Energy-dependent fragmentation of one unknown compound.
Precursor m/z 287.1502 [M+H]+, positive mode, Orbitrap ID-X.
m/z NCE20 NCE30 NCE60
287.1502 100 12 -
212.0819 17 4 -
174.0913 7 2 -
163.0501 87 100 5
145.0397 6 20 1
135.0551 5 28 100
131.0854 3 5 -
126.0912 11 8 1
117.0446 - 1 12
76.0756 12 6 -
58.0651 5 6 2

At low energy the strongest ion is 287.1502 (C15H19N4O2+), but at high energy 135.0551 (C7H7N2O+) outgrows it.
fragments	212.0819 C12H10N3O+; 145.0397 C8H5N2O+; 135.0551 C7H7N2O+; 126.0912 C7H12NO+; 117.0446 C7H5N2+; 76.0756 C3H10NO+
formula	C15H18N4O2
smiles	CN1CCOC2CN(C(=O)c3ccc4cc[nH]c4n3)CC21
